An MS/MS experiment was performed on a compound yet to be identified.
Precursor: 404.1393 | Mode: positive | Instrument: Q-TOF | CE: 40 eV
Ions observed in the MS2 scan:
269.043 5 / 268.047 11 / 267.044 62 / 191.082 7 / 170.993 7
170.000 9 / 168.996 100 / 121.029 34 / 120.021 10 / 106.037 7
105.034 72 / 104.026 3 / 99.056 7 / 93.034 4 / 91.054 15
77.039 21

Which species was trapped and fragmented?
[M+H]+
What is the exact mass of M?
403.1314
Formula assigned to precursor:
C18H22N5O4S+
What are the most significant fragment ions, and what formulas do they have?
267.044 C11H11N2O4S+; 168.996 C7H5O3S+; 105.034 C7H5O+
Fragment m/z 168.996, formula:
C7H5O3S+
Loss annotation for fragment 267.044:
C7H11N3
Which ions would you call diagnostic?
105.034 = benzoyl; 77.039 = phenyl
State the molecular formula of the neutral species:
C18H21N5O4S
Sum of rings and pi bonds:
11
Which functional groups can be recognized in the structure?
amide, lactam, sulfonamide, benzene ring, piperazine, alkyne
Predicted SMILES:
C#CCCC1(CCNC(=O)c2cccc(S(=O)(=O)N3CCNC(=O)C3)c2)N=N1
